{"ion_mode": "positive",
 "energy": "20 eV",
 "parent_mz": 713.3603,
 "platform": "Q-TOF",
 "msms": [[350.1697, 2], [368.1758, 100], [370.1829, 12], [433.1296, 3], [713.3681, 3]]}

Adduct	[2M+Na]+
Neutral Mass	345.1853
Formula	C19H24FN3O2
